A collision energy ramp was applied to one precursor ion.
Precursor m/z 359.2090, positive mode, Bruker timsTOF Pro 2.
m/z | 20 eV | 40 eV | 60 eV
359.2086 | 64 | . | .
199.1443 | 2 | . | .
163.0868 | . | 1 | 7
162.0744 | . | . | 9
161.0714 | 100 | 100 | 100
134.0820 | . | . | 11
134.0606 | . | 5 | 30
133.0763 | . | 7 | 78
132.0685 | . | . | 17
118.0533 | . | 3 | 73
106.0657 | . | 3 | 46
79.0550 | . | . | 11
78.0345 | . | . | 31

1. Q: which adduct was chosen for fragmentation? [M+H]+
2. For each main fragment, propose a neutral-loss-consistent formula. 161.0714 C9H9N2O+, 134.0606 C8H8NO+, 133.0763 C8H9N2+, 132.0685 C8H8N2+, 118.0533 C7H6N2+, 106.0657 C7H8N+, 79.0550 C6H7+, 78.0345 C5H4N+
3. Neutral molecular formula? C19H26N4O3
4. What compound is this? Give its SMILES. NC(=O)C1CCC(C2CCN(C(=O)c3ccc(NC4CC4)nc3)CC2)O1
